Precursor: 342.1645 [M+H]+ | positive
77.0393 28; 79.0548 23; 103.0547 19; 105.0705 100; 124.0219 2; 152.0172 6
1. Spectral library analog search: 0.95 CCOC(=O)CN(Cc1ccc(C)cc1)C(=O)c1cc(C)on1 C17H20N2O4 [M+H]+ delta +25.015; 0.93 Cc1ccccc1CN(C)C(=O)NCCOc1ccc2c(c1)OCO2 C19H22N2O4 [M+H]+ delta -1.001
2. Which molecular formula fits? C19H23N3OS
3. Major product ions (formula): 152.0172 C7H6NOS+; 105.0705 C8H9+; 103.0547 C8H7+; 79.0548 C6H7+; 77.0393 C6H5+
4. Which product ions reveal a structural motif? 77.0393 = phenyl
5. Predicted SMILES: C1CC1c1nc(C(=O)N2CCN(Cc3ccccc3C)CC2)cs1
6. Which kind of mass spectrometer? Bruker timsTOF Pro 2
7. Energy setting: 60 eV
8. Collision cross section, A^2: 188.2
